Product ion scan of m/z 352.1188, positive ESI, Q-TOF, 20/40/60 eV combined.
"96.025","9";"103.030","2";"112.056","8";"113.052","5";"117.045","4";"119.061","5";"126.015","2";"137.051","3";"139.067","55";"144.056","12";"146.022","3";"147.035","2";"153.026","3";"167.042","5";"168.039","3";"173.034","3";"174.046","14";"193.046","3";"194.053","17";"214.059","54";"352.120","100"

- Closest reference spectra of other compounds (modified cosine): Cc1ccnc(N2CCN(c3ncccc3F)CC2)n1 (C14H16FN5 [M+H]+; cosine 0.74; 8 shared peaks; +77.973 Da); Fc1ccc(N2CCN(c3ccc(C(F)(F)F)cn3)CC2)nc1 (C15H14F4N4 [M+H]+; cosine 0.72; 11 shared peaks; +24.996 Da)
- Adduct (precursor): [M+H]+
- MolecularFormula: C16H13F4N5
- Which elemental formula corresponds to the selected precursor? C16H14F4N5+
- Fragment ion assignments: 214.059 C9H7F3N3+, 194.053 C9H6F2N3+, 174.046 C9H5FN3+, 144.056 C8H6N3+, 139.067 C7H8FN2+, 119.061 C7H7N2+, 113.052 C5H6FN2+, 96.025 C5H3FN+
- Identify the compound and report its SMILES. C1CN(c2ncccc2F)CCN1c1nc(C(F)(F)F)ccc1C#N
